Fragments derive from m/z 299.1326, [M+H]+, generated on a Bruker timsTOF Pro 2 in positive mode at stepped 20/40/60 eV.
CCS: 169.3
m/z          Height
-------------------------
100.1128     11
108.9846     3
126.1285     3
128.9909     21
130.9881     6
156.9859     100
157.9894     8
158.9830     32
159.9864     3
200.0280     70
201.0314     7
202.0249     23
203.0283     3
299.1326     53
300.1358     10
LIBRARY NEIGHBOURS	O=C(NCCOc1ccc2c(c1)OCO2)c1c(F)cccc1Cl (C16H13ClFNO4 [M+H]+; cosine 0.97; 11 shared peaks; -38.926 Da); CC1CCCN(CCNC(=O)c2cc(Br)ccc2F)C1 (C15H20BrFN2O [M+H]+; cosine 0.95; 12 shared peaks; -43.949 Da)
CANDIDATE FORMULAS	C15H20ClFN2O (+1.7 ppm), C13H24F2OS2 (+5.6 ppm), C12H20F2O6 (+8.5 ppm), C18H16F2N2 (-9.5 ppm); 31 CHNOPSFCl formulas within 10 ppm
FORMULA	C15H20ClFN2O
SMILES	CC1CCN(CCNC(=O)c2ccc(Cl)cc2F)CC1
